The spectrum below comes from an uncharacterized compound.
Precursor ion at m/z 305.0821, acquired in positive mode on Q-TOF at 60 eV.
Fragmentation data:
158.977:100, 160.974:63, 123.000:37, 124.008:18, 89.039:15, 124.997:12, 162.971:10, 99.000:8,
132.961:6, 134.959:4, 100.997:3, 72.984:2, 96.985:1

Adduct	[M+H]+
Formula	C13H18Cl2N2O2
Smiles	COCCN(Cc1cc(Cl)ccc1Cl)C(C)C(N)=O
